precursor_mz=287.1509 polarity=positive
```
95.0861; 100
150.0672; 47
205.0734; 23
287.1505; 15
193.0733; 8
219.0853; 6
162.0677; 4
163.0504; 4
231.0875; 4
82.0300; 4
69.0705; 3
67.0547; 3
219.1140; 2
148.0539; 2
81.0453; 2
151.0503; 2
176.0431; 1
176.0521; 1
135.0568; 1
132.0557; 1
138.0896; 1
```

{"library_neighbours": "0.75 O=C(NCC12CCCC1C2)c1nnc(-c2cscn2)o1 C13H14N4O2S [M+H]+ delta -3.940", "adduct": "[M+H-H2O]+", "candidate_formulas": "C15H20N4O3 (+2.1 ppm), C13H22F2N4S (+2.8 ppm), C14H25ClN2O3 (-3.9 ppm), C9H22F2N4O5 (-5.4 ppm), C10H20F4N4O2 (+6.4 ppm); 20 CHNOPSFCl formulas within 10 ppm", "formula": "C15H20N4O3", "precursor_ion": "C15H19N4O2+", "groups": "amide, pyrazole", "smiles": "CC1(C)CCC(CNC(=O)c2cc(Cn3cccn3)on2)O1", "instrument": "Bruker timsTOF Pro 2", "collision_energy": "20 eV", "ccs": "170.6"}
